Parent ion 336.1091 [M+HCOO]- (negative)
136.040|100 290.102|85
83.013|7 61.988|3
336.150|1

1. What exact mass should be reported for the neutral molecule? 291.1107
2. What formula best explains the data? C15H17NO5
3. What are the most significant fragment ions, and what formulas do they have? 290.102 C15H16NO5-; 136.040 C7H6NO2-; 83.013 C4H3O2-
4. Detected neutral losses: CH2O2 (formic acid from the adduct) to 290.102
5. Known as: 4-[[(2R,3R)-2-[(E,1R)-1-hydroxybut-2-enyl]-5-oxooxolan-3-yl]amino]benzoic acid
6. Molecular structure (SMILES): c1cc(C(=O)O)ccc1NC1CC(=O)OC1C(O)C=CC
7. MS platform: Orbitrap ID-X
8. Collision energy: 15% (normalized)
